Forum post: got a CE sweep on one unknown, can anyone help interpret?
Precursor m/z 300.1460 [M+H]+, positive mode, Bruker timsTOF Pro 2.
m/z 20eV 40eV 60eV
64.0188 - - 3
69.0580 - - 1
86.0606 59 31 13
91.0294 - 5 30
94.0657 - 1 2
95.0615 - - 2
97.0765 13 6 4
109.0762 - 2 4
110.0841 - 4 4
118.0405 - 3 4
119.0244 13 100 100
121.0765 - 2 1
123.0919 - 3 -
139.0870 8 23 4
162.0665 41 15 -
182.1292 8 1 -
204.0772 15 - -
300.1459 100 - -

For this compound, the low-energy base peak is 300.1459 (C15H18N5O2+) and the high-energy base peak is 119.0244 (C6H3N2O+).
1. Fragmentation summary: 204.0772 C10H10N3O2+; 162.0665 C8H8N3O+; 139.0870 C7H11N2O+; 119.0244 C6H3N2O+; 97.0765 C5H9N2+; 91.0294 C5H3N2+; 86.0606 C4H8NO+
2. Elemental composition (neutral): C15H17N5O2
3. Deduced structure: Cc1n[nH]c(C)c1C1COCCN1C(=O)c1c[nH]c(C#N)c1
